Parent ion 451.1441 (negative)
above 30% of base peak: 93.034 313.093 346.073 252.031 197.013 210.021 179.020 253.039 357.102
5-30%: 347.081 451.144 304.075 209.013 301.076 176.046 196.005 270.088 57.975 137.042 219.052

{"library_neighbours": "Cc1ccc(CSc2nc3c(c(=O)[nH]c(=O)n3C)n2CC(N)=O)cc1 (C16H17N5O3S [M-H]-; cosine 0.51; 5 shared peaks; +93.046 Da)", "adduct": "[M-H]-", "formula": "C23H24N4O4S", "precursor_ion": "C23H23N4O4S-", "fragments": "346.073 C15H14N4O4S-; 313.093 C15H13N4O4-; 253.039 C9H9N4O3S-; 197.013 C6H5N4O2S-; 93.034 C6H5O-", "groups": "alcohol, thioether, benzene ring, imidazole, pyrimidine", "smiles": "Cn1c(=O)[nH]c(=O)c2c1nc(SCCc1ccccc1)n2CC(O)COc1ccccc1", "instrument": "Orbitrap ID-X", "collision_energy": "30% (normalized)"}
